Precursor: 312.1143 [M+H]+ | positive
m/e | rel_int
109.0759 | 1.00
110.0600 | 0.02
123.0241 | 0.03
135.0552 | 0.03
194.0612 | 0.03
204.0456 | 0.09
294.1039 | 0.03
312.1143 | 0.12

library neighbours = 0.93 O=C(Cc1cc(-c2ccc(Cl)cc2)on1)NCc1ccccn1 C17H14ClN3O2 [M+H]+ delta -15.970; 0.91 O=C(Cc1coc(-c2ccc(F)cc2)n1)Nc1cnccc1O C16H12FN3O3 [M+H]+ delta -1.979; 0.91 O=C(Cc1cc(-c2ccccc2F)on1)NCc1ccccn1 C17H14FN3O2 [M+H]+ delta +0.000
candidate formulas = C17H14FN3O2 (+0.1 ppm), C9H15F6N3O2 (+0.6 ppm), C9H16ClF2N7O (-0.9 ppm), C9H18FN5O4S (+2.2 ppm), C12H15ClFN7 (+2.8 ppm); 21 CHNOPSFCl formulas within 5 ppm
formula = C17H14FN3O2
precursor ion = C17H15FN3O2+
fragments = 204.0456 C11H7FNO2+; 135.0552 C7H7N2O+; 109.0759 C6H9N2+
rdbe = 12
smiles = c1cccc(F)c1-c1cc(CC(=O)Nc2ncccc2C)no1
instrument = Orbitrap ID-X
collision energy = 30% (normalized)
